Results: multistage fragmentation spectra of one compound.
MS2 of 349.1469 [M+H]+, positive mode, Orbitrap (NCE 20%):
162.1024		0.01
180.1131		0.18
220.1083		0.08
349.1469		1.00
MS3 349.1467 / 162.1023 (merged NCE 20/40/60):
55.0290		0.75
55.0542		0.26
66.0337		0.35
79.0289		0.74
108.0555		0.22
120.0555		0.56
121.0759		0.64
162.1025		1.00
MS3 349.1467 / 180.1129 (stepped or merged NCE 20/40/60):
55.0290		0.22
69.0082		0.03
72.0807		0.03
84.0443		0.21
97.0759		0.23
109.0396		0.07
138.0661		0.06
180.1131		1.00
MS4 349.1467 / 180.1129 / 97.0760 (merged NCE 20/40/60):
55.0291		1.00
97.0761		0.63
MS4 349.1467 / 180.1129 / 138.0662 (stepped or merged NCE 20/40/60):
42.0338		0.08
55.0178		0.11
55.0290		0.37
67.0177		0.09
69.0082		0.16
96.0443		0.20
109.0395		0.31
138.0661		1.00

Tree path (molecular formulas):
C17H19F2N4O2+, minus C8H7F2NO2 gives C9H12N3+
C17H19F2N4O2+, minus C8H5F2NO gives C9H14N3O+, minus C4H5NO gives C5H9N2+
C17H19F2N4O2+, minus C8H5F2NO gives C9H14N3O+, minus C3H6 gives C6H8N3O+
- What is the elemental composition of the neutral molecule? C17H18F2N4O2
- Deduced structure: Cc1cc(OCC(=O)Nc2ccc(F)cc2F)nc(N2CCCC2)n1
